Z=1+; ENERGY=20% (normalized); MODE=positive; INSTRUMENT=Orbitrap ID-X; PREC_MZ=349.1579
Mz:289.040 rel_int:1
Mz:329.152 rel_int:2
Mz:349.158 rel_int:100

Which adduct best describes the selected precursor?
[M+H]+
Mass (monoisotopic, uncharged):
348.1510
What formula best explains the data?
C16H18F2N6O
What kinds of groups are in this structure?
pyrrolidine; pyrimidine; aryl fluoride
Candidate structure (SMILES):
CCc1nc(N2CC3CN(c4ncc(F)cn4)CC3C2)[nH]c(=O)c1F
